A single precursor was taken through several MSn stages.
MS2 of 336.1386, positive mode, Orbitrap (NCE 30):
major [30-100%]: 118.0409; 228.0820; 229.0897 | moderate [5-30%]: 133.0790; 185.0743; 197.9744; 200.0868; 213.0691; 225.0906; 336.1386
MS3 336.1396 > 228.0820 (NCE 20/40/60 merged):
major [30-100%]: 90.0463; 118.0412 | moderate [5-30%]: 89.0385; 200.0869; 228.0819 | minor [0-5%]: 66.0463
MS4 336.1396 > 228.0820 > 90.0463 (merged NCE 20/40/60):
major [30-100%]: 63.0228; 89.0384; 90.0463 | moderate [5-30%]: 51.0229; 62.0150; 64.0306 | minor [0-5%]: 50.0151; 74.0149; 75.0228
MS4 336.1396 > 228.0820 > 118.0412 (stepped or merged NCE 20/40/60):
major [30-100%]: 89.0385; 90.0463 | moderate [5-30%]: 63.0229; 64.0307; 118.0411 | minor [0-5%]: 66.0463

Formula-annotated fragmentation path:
C21H19FNO2+ -(C7H8O)-> C14H11FNO+ -(C7H5FNO)-> C7H6+
C21H19FNO2+ -(C7H8O)-> C14H11FNO+ -(C6H5FN)-> C8H6O+
{"adduct": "[M+H]+", "formula": "C21H18FNO2", "smiles": "Cc1cccc(OCc2ccc(C(=O)Nc3ccc(F)cc3)cc2)c1"}
